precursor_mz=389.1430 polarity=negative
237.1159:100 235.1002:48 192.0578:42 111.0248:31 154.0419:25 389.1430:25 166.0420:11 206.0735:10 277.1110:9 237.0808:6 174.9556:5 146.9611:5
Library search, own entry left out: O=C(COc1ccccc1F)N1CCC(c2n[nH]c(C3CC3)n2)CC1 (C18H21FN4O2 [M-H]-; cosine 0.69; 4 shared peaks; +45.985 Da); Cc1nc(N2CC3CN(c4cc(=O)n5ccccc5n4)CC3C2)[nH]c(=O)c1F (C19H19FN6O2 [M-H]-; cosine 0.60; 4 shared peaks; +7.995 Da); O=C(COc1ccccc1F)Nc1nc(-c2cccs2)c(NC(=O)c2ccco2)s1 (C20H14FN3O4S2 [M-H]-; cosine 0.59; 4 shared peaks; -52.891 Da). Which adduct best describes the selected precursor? [M-H]-. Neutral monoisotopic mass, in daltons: 390.1503. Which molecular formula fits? C19H20F2N4O3. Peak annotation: 237.1159 C11H14FN4O-; 235.1002 C11H12FN4O-; 192.0578 C9H7FN3O-. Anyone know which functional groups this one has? amide; benzene ring; pyrrolidine; pyrimidine; aryl fluoride. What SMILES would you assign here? Cc1nc(N2CC3CN(C(=O)COc4ccccc4F)CC3C2)[nH]c(=O)c1F. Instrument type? Orbitrap ID-X. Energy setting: NCE 45.
